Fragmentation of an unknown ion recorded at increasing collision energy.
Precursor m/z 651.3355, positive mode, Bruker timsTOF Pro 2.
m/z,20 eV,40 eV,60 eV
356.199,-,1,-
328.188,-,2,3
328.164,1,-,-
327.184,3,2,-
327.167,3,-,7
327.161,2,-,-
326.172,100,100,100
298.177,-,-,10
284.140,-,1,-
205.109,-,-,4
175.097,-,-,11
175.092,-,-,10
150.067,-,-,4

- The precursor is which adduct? [2M+H]+
- State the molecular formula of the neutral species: C16H19N7O
- Which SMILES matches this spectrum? c12ncnn1c(C(C)(C)C)cc(C(=O)N(C)Cc1cnccn1)n2
